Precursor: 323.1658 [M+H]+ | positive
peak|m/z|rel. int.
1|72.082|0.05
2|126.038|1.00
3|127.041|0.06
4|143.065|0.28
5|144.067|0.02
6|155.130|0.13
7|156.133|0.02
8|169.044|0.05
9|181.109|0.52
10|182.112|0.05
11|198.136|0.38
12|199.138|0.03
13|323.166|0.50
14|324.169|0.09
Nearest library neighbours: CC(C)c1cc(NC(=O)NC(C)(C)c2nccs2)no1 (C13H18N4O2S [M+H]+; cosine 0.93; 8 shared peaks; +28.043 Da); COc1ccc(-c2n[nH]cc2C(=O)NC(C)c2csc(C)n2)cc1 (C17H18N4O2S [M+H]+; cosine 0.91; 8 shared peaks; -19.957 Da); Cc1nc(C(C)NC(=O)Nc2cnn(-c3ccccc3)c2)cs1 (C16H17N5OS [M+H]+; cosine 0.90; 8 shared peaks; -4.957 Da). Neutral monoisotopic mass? 322.1576. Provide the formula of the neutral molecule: C14H22N6OS. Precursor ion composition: C14H23N6OS+. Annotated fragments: 198.136 C8H16N5O+, 181.109 C8H13N4O+, 155.130 C7H15N4+, 143.065 C6H11N2S+, 126.038 C6H8NS+. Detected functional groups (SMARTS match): tertiary amine, urea, pyrazole, thiazole. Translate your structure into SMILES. s1ccnc1C(C)(C)NC(=O)Nc1cnn(CCN(C)C)c1. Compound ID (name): 3-{1-[2-(dimethylamino)ethyl]-1H-pyrazol-4-yl}-1-[2-(1,3-thiazol-2-yl)propan-2-yl]urea. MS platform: Bruker timsTOF Pro 2. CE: 20 eV. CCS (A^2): 184.8.
